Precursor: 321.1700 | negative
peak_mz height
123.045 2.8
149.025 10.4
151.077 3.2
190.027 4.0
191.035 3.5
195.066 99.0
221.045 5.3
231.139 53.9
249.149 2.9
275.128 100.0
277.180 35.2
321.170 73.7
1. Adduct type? [M-H]-
2. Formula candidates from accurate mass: C19H27FOS (+1.9 ppm), C18H26O5 (-2.3 ppm), C14H22F4N4 (-2.4 ppm), C11H26N6O3S (-4.4 ppm); 9 CHNOPSFCl formulas within 5 ppm
3. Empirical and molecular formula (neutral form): C18H26O5
4. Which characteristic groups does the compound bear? ester; ketone; phenol; benzene ring
5. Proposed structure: CCCCCCCC(=O)c1c(O)cc(O)cc1CC(=O)OCC
6. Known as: Cytosporone b
7. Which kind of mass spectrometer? Orbitrap ID-X
8. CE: 30% (normalized)
